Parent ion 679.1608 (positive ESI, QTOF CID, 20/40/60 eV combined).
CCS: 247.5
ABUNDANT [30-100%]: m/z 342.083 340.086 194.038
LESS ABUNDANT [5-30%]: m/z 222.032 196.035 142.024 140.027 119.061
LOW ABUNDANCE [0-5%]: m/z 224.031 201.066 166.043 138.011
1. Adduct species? [2M+H]+
2. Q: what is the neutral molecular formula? C18H14ClN3O2
3. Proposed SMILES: O=C1CC(c2nc(-c3ccccc3)no2)CN1c1ccccc1Cl
4. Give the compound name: 1-(2-chlorophenyl)-4-(3-phenyl-1,2,4-oxadiazol-5-yl)pyrrolidin-2-one
